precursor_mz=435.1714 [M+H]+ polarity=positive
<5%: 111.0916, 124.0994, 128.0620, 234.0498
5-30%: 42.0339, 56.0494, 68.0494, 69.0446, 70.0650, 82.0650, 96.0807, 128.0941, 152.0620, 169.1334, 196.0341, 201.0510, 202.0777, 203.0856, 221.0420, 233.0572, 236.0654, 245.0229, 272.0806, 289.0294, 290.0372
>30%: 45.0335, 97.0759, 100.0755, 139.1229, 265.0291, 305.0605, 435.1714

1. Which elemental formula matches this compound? C23H25F3N2OS
2. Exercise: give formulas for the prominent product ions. 265.0291 C14H8F3S+, 139.1229 C8H15N2+, 97.0759 C5H9N2+
3. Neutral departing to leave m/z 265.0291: C9H18N2O
4. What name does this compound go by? Flupenthixol
5. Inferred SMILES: OCCN1CCN(CCC=C2c3ccccc3Sc3ccc(C(F)(F)F)cc32)CC1
6. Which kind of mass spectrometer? Orbitrap ID-X, MSn scans merged into one pseudo-MS2
7. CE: NCE 20/40/45/60 merged
